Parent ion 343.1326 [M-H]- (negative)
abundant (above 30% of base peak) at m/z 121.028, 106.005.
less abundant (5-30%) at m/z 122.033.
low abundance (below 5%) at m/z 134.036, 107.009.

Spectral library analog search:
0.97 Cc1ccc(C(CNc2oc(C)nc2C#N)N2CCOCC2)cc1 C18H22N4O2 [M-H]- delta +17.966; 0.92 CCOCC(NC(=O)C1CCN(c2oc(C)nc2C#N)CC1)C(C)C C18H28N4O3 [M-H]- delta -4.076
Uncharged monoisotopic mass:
344.1404
Formulas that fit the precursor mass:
C18H21ClN4O (-1.5 ppm), C13H18F2N6O3 (-2.8 ppm), C23H20O3 (-4.0 ppm), C10H19F3N6O4 (-6.1 ppm); 67 CHNOPSFCl formulas within 10 ppm
Formula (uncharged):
C18H21ClN4O
Structural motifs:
tertiary amine, nitrile, benzene ring, piperidine, aryl chloride
Compound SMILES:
Cc1nc(C#N)c(NCC(c2ccccc2Cl)N2CCCCC2)o1
Instrument:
Bruker timsTOF Pro 2
Energy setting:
40 eV
Collision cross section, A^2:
186.7
